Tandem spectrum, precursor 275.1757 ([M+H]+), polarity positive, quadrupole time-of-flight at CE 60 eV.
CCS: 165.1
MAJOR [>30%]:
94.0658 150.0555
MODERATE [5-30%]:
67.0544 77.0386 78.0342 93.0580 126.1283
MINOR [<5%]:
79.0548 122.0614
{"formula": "C16H22N2O2", "smiles": "Cc1cc(C)c(C(=O)N2CC3CCCCC3C2)c(=O)[nH]1"}
